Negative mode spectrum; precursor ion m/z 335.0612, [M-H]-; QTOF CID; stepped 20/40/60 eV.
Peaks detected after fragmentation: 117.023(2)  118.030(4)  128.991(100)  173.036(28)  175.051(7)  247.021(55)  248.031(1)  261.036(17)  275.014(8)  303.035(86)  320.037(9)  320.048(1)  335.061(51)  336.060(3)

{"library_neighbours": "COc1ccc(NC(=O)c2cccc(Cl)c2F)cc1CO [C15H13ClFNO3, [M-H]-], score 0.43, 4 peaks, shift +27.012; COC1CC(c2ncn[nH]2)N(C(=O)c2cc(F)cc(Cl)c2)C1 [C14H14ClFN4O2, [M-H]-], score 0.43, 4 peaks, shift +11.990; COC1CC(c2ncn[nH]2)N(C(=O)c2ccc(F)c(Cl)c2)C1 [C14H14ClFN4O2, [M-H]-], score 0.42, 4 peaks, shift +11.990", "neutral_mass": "336.0677", "formula": "C16H14ClFN2O3", "fragments": "303.035 C15H9ClFN2O2-, 173.036 C9H5N2O2-, 128.991 C6H3ClF-", "neutral_losses": "CH4O (methanol) to 303.035", "groups": "amide, benzene ring, aryl fluoride, aryl chloride", "name": "5-chloro-2-fluoro-N-{4-[methoxy(methyl)carbamoyl]phenyl}benzamide", "smiles": "O=C(Nc1ccc(C(=O)N(C)OC)cc1)c1cc(Cl)ccc1F"}
